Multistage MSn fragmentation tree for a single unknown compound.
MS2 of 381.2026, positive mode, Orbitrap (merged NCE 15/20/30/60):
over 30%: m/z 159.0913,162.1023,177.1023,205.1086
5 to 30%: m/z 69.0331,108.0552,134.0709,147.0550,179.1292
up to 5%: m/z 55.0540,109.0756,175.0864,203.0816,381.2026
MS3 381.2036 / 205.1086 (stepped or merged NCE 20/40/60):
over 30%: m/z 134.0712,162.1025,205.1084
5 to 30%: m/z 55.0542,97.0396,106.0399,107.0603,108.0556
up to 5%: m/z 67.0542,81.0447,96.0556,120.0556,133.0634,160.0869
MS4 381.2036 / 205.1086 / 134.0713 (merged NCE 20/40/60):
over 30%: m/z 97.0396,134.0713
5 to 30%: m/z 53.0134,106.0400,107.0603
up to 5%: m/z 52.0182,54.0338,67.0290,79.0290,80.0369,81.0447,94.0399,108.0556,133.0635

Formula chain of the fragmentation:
C20H25N6O2+, minus C10H12N2O gives C10H13N4O+, minus C3H5NO gives C7H8N3+
Ion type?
[M+H]+
MolecularFormula:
C20H24N6O2
In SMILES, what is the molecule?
O=C(Nc1ccccc1N1CCCC1=O)NC1CCCN(c2ncccn2)C1
